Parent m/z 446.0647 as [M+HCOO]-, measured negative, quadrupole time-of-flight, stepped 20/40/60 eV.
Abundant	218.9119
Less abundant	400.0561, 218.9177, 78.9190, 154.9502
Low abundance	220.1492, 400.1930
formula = C17H24BrNO3S
smiles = CC1CCCC(NC(=O)C(C)CS(=O)(=O)c2ccc(Br)cc2)C1
name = 3-(4-bromobenzenesulfonyl)-2-methyl-N-(3-methylcyclohexyl)propanamide
